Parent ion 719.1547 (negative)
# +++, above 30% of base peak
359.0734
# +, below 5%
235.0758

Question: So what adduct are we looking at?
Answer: [2M-H]-
Question: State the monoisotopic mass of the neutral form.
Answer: 360.0814
Question: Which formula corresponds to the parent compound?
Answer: C14H20N2O5S2
Question: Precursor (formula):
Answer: C28H39N4O10S4-
Question: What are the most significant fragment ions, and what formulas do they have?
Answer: 235.0758 C8H15N2O4S-
Question: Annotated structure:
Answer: C1CN(S(C)(=O)=O)CCC1N(CC(=O)O)C(=O)Cc1cccs1
Question: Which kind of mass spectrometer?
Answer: Bruker timsTOF Pro 2
Question: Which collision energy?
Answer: 20 eV
Question: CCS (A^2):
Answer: 256.9
